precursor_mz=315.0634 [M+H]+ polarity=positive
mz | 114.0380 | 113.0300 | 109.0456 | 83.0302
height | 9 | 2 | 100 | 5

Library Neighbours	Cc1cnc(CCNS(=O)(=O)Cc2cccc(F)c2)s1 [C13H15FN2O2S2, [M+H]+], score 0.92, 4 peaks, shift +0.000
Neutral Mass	314.0559
Formula	C13H15FN2O2S2
Fragments	109.0456 C7H6F+
Smiles	Cc1cnc(CCNS(=O)(=O)Cc2ccccc2F)s1
Name	1-(2-fluorophenyl)-N-[2-(5-methyl-1,3-thiazol-2-yl)ethyl]methanesulfonamide
Instrument	Bruker timsTOF Pro 2
Collision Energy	40 eV
Ccs	165.7
